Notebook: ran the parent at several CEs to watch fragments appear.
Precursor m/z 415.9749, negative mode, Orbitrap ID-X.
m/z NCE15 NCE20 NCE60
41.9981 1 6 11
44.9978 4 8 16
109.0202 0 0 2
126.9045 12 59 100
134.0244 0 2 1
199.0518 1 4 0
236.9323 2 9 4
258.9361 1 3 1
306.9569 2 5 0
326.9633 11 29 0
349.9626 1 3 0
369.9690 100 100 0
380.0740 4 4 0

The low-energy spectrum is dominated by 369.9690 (C9H10FIN3O4-), the high-energy spectrum by 126.9045 (I-).
ADDUCT: [M+HCOO]-
FRAGMENTS: 369.9690 C9H10FIN3O4-; 326.9633 C8H9FIN2O3-; 126.9045 I-; 41.9981 CNO-
FORMULA: C9H11FIN3O4
CLASS: Pyrimidine 2-deoxyribonucleosides
SMILES: FC1C(O)C(CO)OC1n1cc(I)c(N)nc1=O
NAME: Fiacitabine
